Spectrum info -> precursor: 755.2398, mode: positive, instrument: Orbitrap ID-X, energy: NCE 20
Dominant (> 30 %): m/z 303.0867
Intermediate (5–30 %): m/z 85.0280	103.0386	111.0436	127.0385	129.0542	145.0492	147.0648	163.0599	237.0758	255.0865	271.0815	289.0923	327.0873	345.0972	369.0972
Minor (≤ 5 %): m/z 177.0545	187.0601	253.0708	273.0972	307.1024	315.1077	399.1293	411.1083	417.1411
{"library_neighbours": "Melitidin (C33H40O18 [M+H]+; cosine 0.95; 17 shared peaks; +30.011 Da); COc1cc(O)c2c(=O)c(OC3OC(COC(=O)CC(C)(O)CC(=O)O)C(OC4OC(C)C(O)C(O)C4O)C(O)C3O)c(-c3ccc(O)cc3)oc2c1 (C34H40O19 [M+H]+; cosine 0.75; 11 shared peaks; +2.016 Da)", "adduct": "[M+H]+", "formula": "C34H42O19", "fragments": "345.0972 C18H17O7+, 303.0867 C16H15O6+, 145.0492 C6H9O4+, 127.0385 C6H7O3+, 85.0280 C4H5O2+", "class": "Flavonoids / Flavonoid glycosides", "groups": "carboxylic acid, ester, ketone, phenol, alcohol, methoxy, glycoside", "smiles": "CC(O)(CC(=O)O)CC(=O)OCC1OC(Oc2cc(O)c3c(c2)OC(c2ccc(O)c(OC)c2)CC3=O)C(OC2OC(C)C(O)C(O)C2O)C(O)C1O"}
